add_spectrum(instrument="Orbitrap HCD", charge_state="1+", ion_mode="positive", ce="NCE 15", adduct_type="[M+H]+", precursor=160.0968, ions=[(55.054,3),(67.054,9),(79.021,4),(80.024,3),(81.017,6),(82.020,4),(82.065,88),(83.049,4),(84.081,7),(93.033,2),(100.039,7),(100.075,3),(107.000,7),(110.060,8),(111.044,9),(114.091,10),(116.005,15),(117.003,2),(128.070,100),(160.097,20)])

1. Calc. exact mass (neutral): 159.0895
2. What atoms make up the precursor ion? C7H14NO3+
3. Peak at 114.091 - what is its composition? C6H12NO+
4. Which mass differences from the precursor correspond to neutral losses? CH4O (methanol) to 128.070; CH2O2 (formic acid (or H2O + CO)) to 114.091
5. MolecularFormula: C7H13NO3
6. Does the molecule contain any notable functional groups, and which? carboxylic acid, methoxy, primary amine
7. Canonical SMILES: COC1(C(N)C(=O)O)CCC1
